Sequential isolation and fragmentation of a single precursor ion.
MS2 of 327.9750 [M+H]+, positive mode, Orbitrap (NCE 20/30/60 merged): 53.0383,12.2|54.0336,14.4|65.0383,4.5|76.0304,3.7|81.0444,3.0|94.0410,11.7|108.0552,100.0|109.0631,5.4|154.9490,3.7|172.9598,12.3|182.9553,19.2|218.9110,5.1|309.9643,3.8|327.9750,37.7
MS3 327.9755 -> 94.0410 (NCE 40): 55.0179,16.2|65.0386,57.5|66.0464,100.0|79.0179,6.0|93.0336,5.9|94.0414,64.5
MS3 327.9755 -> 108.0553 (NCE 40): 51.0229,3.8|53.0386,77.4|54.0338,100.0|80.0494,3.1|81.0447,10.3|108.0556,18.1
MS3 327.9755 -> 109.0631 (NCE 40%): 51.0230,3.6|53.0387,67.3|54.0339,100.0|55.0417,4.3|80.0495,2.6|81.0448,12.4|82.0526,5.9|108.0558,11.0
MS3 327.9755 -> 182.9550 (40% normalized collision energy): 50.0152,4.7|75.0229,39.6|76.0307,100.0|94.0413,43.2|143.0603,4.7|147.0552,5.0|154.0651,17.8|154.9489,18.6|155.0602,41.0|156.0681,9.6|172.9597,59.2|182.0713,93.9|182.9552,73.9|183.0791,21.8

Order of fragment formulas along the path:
C11H11BrN3O2S+ -(C6H5BrO2S)-> C5H6N3+
C11H11BrN3O2S+ -(C6H4BrO2S)-> C5H7N3+
Formula: C11H10BrN3O2S
Smiles: O=S(=O)(NCc1cccnn1)c1ccccc1Br
